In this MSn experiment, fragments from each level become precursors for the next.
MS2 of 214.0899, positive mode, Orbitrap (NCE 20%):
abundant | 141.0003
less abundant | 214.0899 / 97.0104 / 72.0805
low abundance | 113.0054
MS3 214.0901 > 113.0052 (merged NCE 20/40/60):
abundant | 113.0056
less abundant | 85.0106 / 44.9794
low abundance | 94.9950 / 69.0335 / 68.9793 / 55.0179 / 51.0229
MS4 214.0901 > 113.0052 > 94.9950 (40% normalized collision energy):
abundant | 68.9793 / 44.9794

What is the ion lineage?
C10H16NO2S+ -(C5H11NO)-> C5H5OS+ -(H2O)-> C5H3S+
ADDUCT: [M+H]+
FORMULA: C10H15NO2S
SMILES: CCN(CC)Cc1ccc(C(=O)O)s1
